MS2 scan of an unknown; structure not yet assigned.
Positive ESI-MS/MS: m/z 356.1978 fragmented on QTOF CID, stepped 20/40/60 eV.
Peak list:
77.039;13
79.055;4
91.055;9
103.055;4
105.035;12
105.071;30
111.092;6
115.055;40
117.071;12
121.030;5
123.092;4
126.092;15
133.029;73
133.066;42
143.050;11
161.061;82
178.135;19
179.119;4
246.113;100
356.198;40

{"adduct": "[M+H]+", "precursor_ion": "C20H26N3O3+", "fragments": "246.113 C14H16NO3+, 161.061 C10H9O2+, 133.029 C8H5O2+", "diagnostic_ions": "105.035 = benzoyl; 77.039 = phenyl", "formula": "C20H25N3O3", "smiles": "Cc1nn(C)c(C)c1C1OCCC1NC(=O)c1ccccc1OC1CC1", "name": "2-cyclopropoxy-N-[(2R,3S)-2-(1,3,5-trimethyl-1H-pyrazol-4-yl)oxolan-3-yl]benzamide"}
